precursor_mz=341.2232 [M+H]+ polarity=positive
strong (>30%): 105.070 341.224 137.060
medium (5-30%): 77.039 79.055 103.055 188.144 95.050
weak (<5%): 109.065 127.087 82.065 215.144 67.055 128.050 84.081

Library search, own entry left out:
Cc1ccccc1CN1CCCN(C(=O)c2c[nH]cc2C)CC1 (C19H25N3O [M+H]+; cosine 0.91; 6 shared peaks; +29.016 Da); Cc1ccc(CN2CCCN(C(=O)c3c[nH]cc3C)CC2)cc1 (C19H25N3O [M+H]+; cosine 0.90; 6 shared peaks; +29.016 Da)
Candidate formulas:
C21H28N2O2 (+2.5 ppm), C20H33ClO2 (-2.9 ppm), C16H34FO4P (-5.7 ppm); 30 CHNOPSFCl formulas within 10 ppm
Neutral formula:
C21H28N2O2
Fragment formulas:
137.060 C8H9O2+, 105.070 C8H9+, 103.055 C8H7+, 79.055 C6H7+, 77.039 C6H5+
Structurally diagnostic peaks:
77.039 = phenyl
Structural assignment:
Cc1ccccc1CN1CCC(NC(=O)c2c(C)oc(C)c2C)CC1
Which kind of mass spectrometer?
Bruker timsTOF Pro 2
CE:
20/40/60 eV combined
Collision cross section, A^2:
185.4
